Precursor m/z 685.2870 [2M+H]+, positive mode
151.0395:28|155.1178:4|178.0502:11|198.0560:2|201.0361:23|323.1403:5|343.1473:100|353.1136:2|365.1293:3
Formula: C16H20F2N2O4. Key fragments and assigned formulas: 323.1403 C16H20FN2O4+; 201.0361 C9H7F2O3+; 178.0502 C9H8NO3+; 155.1178 C8H15N2O+; 151.0395 C8H7O3+. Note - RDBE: 7. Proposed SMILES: O=C(NCc1cc2c(cc1OC(F)F)OCO2)NC1CCCCC1. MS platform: Bruker timsTOF Pro 2. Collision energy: 20/40/60 eV combined. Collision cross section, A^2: 256.2.
